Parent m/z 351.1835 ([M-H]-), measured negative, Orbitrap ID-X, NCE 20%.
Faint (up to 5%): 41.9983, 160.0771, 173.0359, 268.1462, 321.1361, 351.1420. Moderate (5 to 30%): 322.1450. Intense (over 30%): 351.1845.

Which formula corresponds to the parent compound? C20H24N4O2
Q: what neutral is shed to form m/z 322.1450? C2H5
Identify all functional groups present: amide; benzene ring; pyrazole
Candidate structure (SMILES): Cn1nc2c(c1CNC(=O)c1cccc(C(=O)NC3CC3)c1)CCCC2
